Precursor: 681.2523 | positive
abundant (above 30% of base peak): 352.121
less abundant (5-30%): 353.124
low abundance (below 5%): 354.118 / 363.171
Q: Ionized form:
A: [2M+Na]+
Q: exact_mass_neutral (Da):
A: 329.1310
Q: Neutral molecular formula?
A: C16H19N5OS
Q: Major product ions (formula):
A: 352.121 C16H19N5NaOS+
Q: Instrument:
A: Bruker timsTOF Pro 2
Q: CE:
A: 20 eV
Q: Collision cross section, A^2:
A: 253.4
